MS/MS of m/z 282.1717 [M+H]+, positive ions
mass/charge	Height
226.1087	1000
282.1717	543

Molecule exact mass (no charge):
281.1640
Suggest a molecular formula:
C16H19N5
Formula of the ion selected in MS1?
C16H20N5+
Report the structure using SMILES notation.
Cc1ccc(-c2nn(C(C)(C)C)c3ncnc(N)c23)cc1
MS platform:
Orbitrap ID-X
CE:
20% (normalized)
